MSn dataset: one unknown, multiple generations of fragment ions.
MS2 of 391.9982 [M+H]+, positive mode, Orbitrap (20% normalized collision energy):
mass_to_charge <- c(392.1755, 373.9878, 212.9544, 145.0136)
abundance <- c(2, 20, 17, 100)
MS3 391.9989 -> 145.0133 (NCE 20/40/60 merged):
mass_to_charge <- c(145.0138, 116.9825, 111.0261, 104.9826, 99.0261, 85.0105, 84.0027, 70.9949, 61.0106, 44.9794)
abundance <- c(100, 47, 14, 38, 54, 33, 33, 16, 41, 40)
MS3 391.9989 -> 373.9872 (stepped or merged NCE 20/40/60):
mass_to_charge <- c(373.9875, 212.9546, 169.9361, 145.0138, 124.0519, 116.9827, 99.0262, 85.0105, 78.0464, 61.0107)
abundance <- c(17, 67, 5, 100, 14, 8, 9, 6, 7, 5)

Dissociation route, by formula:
C14H19BrNO3S2+ -(C8H10BrNO3)-> C6H9S2+
C14H19BrNO3S2+ -(H2O)-> C14H17BrNO2S2+
Question: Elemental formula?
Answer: C14H18BrNO3S2
Question: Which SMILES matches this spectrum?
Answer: COc1ccc(Br)c(C(=O)NCC2(O)CSCCSC2)c1
